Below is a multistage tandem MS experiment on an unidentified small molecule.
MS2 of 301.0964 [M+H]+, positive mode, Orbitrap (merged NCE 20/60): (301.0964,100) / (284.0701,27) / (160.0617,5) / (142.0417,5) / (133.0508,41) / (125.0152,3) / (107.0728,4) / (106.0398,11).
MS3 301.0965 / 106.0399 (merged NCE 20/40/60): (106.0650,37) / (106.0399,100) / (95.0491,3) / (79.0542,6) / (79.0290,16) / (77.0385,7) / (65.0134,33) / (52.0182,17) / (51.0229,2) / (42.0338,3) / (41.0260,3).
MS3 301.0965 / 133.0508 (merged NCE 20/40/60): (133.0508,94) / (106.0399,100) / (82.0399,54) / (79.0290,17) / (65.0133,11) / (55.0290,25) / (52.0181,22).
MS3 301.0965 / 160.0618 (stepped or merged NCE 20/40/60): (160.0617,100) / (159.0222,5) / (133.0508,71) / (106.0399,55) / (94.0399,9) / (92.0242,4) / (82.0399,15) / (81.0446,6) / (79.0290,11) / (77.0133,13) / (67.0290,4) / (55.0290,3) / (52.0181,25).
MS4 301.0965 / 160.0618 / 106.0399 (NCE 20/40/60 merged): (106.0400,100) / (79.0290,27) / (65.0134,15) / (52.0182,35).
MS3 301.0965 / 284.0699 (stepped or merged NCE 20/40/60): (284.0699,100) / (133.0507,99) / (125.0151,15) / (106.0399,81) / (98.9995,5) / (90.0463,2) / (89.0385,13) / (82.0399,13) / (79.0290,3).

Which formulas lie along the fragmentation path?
C14H14ClN6+, minus C8H9ClN2 gives C6H5N4+
C14H14ClN6+, minus C7H8ClN gives C7H6N5+, minus C2H2N2 gives C5H4N3+
C14H14ClN6+, minus H3N gives C14H11ClN5+
Formula	C14H13ClN6
Smiles	CNc1nc(Nc2ccc(C)c(Cl)c2)c2nccnc2n1
